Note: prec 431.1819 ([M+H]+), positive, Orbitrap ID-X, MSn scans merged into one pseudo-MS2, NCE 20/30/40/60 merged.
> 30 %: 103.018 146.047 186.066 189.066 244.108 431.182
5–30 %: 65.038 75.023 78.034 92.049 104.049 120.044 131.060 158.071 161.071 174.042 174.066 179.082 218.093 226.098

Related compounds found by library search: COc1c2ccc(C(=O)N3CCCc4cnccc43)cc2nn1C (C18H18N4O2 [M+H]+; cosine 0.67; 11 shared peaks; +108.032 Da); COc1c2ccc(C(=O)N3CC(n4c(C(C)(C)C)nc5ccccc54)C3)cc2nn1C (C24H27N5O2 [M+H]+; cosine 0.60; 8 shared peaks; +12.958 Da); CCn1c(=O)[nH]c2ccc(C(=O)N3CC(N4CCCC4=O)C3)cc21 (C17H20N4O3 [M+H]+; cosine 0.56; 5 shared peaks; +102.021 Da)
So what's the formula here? C23H22N6O3
2D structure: COc1c2ccc(C(=O)N3CC(Cn4nc(-c5cccnc5)ccc4=O)C3)cc2nn1C
